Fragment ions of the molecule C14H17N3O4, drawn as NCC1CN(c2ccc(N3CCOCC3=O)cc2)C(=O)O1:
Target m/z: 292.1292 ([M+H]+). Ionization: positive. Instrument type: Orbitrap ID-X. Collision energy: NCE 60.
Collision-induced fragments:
strong, over 30% | 205.0971	56.0492
medium, 5 to 30% | 147.0914	146.0837	134.0835	133.0758	132.0805	130.0649
